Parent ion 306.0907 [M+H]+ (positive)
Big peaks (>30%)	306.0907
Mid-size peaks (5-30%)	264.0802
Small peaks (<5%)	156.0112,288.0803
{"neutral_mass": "305.0834", "formula": "C14H15N3O3S", "fragments": "288.0803 C14H14N3O2S+; 264.0802 C12H14N3O2S+", "neutral_losses": "H2O (water) to 288.0803, C2H2O (ketene) to 264.0802", "smiles": "CC(=O)Nc1ccc(S(=O)(=O)NCc2cccnc2)cc1", "instrument": "Orbitrap ID-X", "collision_energy": "NCE 20"}
